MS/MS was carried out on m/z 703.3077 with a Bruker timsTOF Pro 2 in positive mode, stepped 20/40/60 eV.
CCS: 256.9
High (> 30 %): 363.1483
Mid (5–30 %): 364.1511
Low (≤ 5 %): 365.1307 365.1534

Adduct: [2M+Na]+
Formula: C20H21FN2O2
Precursor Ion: C40H42F2N4NaO4+
